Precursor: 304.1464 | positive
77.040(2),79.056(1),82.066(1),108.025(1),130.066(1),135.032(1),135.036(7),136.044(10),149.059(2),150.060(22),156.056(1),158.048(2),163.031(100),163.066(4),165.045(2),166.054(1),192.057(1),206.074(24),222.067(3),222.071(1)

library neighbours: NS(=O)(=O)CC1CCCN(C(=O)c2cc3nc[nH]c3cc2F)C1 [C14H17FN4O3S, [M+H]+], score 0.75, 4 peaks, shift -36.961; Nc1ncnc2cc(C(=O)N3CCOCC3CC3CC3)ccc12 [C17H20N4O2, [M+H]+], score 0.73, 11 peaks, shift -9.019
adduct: [M+H]+
candidate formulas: C18H22ClNO (+0.4 ppm), C16H18FN3O2 (+2.7 ppm), C19H17N3O (+6.5 ppm), C11H24F2NO4P (-6.5 ppm); 27 CHNOPSFCl formulas within 10 ppm
formula: C16H18FN3O2
smiles: CC1(C2CC2)COCCN1C(=O)c1ccc2[nH]cnc2c1F
name: 5-(3-cyclopropyl-3-methylmorpholine-4-carbonyl)-4-fluoro-1H-1,3-benzodiazole
instrument: Bruker timsTOF Pro 2
collision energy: 40 eV
ccs: 178.1
